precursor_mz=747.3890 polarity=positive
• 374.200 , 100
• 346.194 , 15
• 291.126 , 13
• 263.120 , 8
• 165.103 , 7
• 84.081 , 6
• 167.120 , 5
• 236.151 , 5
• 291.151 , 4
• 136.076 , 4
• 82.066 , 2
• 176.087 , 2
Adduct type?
[2M+H]+
Which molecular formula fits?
C19H24FN5O2
Major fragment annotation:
291.126 C14H16FN4O2+, 84.081 C5H10N+
SMILES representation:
Cc1c(C(=O)N2CCOC(c3ccccc3F)C2)nnn1C1CCNCC1
Proposed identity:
2-(2-fluorophenyl)-4-[5-methyl-1-(piperidin-4-yl)-1H-1,2,3-triazole-4-carbonyl]morpholine
Which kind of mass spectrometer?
Bruker timsTOF Pro 2
Collision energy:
40 eV
Collision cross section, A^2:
277.0
